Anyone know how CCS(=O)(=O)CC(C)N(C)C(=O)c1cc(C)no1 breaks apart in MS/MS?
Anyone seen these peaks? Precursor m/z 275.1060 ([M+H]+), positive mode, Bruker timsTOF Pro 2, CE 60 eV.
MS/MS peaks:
72.081 (8);
77.006 (3);
82.030 (100);
100.077 (7);
110.024 (7)
CCS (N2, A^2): 155.8
